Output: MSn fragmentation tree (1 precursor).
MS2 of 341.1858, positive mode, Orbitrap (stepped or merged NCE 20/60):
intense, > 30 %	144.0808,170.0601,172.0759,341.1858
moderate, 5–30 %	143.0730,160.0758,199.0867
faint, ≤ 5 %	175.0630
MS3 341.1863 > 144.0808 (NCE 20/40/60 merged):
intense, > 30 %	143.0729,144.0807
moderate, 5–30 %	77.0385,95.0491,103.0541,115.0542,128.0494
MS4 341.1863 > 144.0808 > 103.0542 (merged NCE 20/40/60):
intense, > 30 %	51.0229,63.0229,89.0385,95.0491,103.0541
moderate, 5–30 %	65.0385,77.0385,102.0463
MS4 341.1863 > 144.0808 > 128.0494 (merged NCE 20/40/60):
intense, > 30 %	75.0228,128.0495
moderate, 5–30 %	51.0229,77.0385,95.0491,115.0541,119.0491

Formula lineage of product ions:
C20H25N2O3+ -(C10H15NO3)-> C10H10N+ -(C2H3N)-> C8H7+
C20H25N2O3+ -(C10H15NO3)-> C10H10N+ -(CH4)-> C9H6N+
Adduct: [M+H]+
Formula: C20H24N2O3
Smiles: Cc1ccc2cc(C(=O)N3CC(C)OC4(CCOCC4)C3)ccc2n1
